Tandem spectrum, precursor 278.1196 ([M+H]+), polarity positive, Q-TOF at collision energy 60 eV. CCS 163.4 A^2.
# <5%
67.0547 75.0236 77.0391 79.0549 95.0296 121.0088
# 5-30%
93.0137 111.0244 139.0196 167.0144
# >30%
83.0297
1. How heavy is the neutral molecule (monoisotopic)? 277.1114
2. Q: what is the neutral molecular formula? C15H16FNO3
3. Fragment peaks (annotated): 167.0144 C8H4FO3+, 139.0196 C7H4FO2+, 111.0244 C6H4FO+
4. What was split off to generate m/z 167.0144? C7H13N
5. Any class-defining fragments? 77.0391 = phenyl
6. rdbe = 8
7. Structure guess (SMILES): O=C(O)c1ccc(C(=O)NCC2(C3CC3)CC2)c(F)c1
